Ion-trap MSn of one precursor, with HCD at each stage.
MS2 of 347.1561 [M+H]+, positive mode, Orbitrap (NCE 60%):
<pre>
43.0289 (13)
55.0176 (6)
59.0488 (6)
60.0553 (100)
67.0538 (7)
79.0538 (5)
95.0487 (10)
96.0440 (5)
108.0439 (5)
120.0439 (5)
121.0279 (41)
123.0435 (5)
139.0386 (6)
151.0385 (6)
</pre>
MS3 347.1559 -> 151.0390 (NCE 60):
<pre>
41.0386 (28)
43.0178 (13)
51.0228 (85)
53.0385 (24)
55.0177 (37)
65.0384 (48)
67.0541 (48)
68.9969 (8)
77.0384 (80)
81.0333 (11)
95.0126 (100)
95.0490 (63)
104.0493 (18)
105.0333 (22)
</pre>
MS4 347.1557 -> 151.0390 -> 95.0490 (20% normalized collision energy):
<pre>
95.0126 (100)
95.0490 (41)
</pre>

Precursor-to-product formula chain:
C13H23N4O7+ -(C5H16N4O4)-> C8H7O3+ -(C2O2)-> C6H7O+
Q: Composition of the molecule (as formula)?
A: C13H22N4O7
Q: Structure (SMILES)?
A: COC(C(O)CO)C1OC(C(=O)O)=CC(N=C(N)N)C1NC(C)=O
Q: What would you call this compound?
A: Laninamivir
